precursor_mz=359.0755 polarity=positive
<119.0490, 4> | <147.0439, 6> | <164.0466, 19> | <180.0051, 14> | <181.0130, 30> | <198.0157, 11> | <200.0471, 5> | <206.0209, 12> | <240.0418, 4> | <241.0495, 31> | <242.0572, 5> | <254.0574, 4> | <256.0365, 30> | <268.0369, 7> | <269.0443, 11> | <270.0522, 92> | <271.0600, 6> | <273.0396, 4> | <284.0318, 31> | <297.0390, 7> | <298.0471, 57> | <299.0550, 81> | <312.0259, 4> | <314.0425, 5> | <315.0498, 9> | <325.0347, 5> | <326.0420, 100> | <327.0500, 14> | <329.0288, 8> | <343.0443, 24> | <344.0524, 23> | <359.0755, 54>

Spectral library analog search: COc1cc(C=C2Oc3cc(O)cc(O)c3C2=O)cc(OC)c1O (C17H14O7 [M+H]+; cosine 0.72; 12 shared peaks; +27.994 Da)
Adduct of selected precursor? [M+H]+
Best-fit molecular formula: C18H14O8
Compound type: Phenylpropanoids and polyketides > Isoflavonoids
How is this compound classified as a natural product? Shikimates and Phenylpropanoids; Isoflavonoids; Isoflavones
Propose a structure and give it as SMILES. COc1cc(-c2coc3cc4c(c(O)c3c2=O)OCO4)cc(O)c1OC
Title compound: Dichotomitin
Most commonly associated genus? Iris
Which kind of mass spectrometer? Orbitrap ID-X
CE: 45% (normalized)
